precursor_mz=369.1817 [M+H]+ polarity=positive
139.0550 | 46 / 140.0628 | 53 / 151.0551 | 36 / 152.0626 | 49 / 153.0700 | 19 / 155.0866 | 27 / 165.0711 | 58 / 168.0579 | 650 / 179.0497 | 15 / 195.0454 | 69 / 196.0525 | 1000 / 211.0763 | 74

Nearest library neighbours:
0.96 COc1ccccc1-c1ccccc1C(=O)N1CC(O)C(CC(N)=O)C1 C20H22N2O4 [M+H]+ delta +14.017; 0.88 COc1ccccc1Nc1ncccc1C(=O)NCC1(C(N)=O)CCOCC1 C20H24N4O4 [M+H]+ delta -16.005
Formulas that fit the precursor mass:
C21H24N2O4 (+2.2 ppm), C15H29ClN2O6 (+8.2 ppm), C10H25F4N6O2P (+8.6 ppm); 67 CHNOPSFCl formulas within 10 ppm
Determine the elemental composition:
C21H24N2O4
Any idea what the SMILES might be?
CNC(=O)CC1CN(C(=O)c2ccccc2-c2ccccc2OC)CC1O
Which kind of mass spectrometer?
Bruker timsTOF Pro 2
CE:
60 eV
Collision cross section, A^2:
185.3
